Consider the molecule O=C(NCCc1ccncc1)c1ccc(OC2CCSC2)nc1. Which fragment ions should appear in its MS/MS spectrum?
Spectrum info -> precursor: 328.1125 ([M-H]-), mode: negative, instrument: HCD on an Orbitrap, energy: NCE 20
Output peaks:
Mz <- c(41.998, 92.050, 223.054, 328.113)
i <- c(3, 49, 19, 100)
assignment <- c("CNO-", "C6H6N-", "C10H11N2O2S-", "C17H18N3O2S-")
